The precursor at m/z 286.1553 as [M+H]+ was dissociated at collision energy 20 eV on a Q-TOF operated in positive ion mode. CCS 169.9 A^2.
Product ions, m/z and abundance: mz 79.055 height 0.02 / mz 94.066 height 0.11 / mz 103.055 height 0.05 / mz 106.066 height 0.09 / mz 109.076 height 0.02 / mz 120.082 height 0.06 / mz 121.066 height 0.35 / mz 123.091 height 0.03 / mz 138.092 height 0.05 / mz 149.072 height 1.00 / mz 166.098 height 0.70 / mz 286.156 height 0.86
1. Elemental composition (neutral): C16H19N3O2
2. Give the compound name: 1-[(1S)-2-hydroxy-1-phenylethyl]-3-[(6-methylpyridin-3-yl)methyl]urea
3. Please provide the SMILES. Cc1ccc(CNC(=O)NC(CO)c2ccccc2)cn1
